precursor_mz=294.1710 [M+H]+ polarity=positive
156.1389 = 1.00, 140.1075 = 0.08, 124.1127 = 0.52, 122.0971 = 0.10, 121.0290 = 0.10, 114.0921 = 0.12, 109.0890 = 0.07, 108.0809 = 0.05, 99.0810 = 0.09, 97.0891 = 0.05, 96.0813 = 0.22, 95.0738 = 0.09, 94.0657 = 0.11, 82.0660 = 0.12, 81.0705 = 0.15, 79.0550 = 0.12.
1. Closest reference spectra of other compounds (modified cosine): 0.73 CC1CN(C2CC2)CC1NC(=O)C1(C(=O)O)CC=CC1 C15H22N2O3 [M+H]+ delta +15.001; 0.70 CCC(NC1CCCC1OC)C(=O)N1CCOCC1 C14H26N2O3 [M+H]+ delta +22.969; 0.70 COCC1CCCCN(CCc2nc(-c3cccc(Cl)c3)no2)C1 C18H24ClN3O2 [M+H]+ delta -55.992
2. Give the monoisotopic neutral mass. 293.1627
3. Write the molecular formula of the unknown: C16H23NO4
4. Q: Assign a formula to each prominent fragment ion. 156.1389 C9H18NO+, 124.1127 C8H14N+, 114.0921 C6H12NO+, 96.0813 C6H10N+, 94.0657 C6H8N+, 82.0660 C5H8N+, 81.0705 C6H9+, 79.0550 C6H7+
5. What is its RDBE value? 6
6. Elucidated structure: COCC1CCN(CCOc2ccccc2C(=O)O)CC1
7. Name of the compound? 2-{2-[4-(methoxymethyl)piperidin-1-yl]ethoxy}benzoic acid
8. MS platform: Bruker timsTOF Pro 2
9. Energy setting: 40 eV
10. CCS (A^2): 166.5
